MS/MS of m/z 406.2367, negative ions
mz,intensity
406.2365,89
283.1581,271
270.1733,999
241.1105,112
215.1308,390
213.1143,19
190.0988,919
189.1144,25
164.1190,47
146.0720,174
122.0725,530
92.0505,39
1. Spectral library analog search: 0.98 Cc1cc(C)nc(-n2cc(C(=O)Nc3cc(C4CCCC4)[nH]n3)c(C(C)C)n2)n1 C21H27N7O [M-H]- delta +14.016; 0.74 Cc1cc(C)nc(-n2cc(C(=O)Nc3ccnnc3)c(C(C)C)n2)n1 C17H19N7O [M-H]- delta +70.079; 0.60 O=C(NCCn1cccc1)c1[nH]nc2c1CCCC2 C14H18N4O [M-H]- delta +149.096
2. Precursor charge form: [M-H]-
3. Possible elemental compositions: C24H32F3NO (+0.9 ppm), C22H29N7O (+1.5 ppm), C20H39FNO2PS (+4.1 ppm), C21H33N3O5 (+4.8 ppm), C17H35FN5O3P (-5.3 ppm); 46 CHNOPSFCl formulas within 10 ppm
4. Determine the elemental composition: C22H29N7O
5. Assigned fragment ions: 283.1581 C16H19N4O-, 270.1733 C15H20N5-, 241.1105 C13H13N4O-, 215.1308 C12H15N4-, 190.0988 C10H12N3O-, 164.1190 C9H14N3-, 146.0720 C8H8N3-, 122.0725 C6H8N3-
6. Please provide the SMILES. CC(C)c1nn(-c2nc(C)cc(C)n2)cc1C(=O)Nc1cc(C2CCCCC2)[nH]n1
7. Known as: N-(5-cyclohexyl-1H-pyrazol-3-yl)-1-(4,6-dimethylpyrimidin-2-yl)-3-(propan-2-yl)-1H-pyrazole-4-carboxamide
8. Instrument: Bruker timsTOF Pro 2
9. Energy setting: 40 eV
10. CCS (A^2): 222.0
